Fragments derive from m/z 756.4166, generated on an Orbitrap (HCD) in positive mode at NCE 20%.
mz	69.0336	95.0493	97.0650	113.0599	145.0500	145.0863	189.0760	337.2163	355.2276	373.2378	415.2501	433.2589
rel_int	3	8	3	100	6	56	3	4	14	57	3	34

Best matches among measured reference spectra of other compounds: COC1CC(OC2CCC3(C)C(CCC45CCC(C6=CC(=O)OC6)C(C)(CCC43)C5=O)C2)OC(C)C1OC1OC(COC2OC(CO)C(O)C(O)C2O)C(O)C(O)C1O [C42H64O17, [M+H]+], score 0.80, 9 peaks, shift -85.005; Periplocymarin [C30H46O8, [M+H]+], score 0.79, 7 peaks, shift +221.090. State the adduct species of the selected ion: [M+NH4]+. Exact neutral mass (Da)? 738.3827. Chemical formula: C38H58O14. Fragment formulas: 373.2378 C23H33O4+, 145.0863 C7H13O3+, 113.0599 C6H9O2+. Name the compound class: Lipids and lipid-like molecules > Steroids and steroid derivatives > Steroid lactones. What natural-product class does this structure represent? Terpenoids / Steroids / Cardenolides. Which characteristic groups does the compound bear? ester; lactone; alcohol; methoxy; glycoside; steroid-type tetracycle. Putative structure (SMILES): COC1CC(OC2CCC3(C)C(CCC4C3CCC3(C)C(C5=CC(=O)OC5)C(OC(C)=O)CC43O)C2)OC(C)C1OC1OC(CO)C(O)C(O)C1O. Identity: Urechitoxin. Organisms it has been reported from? Pentalinon luteum, Nerium oleander.
